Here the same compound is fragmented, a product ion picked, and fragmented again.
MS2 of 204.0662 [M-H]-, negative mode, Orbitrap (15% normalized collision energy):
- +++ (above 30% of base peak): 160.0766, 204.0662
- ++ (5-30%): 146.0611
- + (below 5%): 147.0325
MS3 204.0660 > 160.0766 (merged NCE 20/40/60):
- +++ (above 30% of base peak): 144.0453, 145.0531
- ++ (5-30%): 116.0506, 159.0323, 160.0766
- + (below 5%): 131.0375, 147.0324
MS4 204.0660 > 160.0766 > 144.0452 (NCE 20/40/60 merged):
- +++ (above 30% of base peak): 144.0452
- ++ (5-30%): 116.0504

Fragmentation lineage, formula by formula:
C11H10NO3- -(CO2)-> C10H10NO- -(CH4)-> C9H6NO-
Formula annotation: C11H11NO3. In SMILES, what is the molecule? COc1ccc2c(ccn2CC(=O)O)c1.
